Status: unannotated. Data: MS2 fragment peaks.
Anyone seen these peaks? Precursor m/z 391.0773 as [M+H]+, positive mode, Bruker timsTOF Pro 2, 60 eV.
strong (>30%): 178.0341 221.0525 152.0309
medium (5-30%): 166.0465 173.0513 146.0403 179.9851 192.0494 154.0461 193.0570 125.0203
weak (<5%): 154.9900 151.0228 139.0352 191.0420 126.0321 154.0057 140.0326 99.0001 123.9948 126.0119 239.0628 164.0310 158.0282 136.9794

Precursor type [M+H]+; M(neutral) = 391.0773 - 1.0073 = 390.0700 Da.
We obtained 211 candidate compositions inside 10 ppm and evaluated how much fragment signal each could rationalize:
C13H10F4N6O4 +0.1 ppm, 100%
C13H19ClN6O2S2 +0.2 ppm, 100%
C12H11N10O4P -0.5 ppm, 100%
C13H11ClN10O3 -1.0 ppm, 100%
C18H13ClF2N4O2 +1.3 ppm, 100%
The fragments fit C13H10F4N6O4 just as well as C18H13ClF2N4O2, but the true formula is C18H13ClF2N4O2 (+1.3 ppm, RDBE 13).
Taking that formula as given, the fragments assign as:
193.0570 C10H7F2N2+, loss of C8H7ClN2O2
192.0494 C10H6F2N2+, loss of C8H8ClN2O2
191.0420 C10H5F2N2+, loss of C8H9ClN2O2
179.9851 C8H3ClNO2+, loss of C10H11F2N3
178.0341 C9H4F2N2+, loss of C9H10ClN2O2
173.0513 C10H6FN2+, loss of C8H8ClFN2O2
Fragment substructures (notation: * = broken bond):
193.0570 *c1cc(C)n(-c2ccc(F)cc2F)n1
192.0494 *c1cc(C)n(-c2ccc(F)cc2F)n1
191.0420 *c1cc(C)n(-c2ccc(F)cc2F)n1
179.9851 *C(=O)Nc1ccc(C(*)=O)c(Cl)c1
Verdict: Fc1ccc(-n2nc(C(=O)Nc3ccc(C(N)=O)c(Cl)c3)cc2C)c(F)c1 (formula C18H13ClF2N4O2).
